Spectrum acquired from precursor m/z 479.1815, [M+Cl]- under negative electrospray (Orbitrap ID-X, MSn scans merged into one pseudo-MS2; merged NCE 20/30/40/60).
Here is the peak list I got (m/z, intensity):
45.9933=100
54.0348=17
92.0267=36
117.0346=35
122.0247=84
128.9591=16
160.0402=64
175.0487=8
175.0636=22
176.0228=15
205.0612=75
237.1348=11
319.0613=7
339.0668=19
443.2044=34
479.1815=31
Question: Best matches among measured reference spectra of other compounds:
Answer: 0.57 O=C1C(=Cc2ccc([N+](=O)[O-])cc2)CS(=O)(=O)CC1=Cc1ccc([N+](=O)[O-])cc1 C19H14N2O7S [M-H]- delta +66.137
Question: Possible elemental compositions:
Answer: C21H28N6O5 (0.0 ppm), C21H36N2O4S2 (+1.0 ppm), C11H29ClF4N10O2 (+4.8 ppm); 73 CHNOPSFCl formulas within 5 ppm
Question: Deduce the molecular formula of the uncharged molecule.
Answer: C21H28N6O5
Question: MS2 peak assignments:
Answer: 160.0402 C9H6NO2-, 122.0247 C6H4NO2-, 45.9933 NO2-
Question: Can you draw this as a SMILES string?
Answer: CCC(NC(=O)Nc1cnn(CC(=O)N2CC(C)OC(C)C2)c1)c1cccc([N+](=O)[O-])c1
